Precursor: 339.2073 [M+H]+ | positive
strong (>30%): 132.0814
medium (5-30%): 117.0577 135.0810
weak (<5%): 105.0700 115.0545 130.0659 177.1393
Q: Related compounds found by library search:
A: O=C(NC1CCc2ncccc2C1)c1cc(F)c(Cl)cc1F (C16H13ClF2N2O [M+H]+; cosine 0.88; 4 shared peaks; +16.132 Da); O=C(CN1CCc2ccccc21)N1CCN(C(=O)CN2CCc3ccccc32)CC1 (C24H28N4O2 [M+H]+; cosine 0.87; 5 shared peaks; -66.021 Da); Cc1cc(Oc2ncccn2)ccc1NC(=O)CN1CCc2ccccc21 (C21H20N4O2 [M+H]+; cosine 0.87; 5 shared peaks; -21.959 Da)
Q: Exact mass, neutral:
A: 338.1994
Q: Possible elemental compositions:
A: C12H28FN6O2P (+1.4 ppm), C18H27FN2O3 (-1.6 ppm), C21H26N2O2 (+1.8 ppm), C14H23FN8O (+6.3 ppm); 29 CHNOPSFCl formulas within 10 ppm
Q: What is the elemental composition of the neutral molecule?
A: C21H26N2O2
Q: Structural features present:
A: amide; methoxy; benzene ring; pyridine
Q: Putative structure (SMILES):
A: CCN(C(=O)Cc1ccc(C)c(OC)c1)C1CCCc2cccnc21
Q: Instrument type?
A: Bruker timsTOF Pro 2
Q: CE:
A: 40 eV
Q: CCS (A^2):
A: 179.0
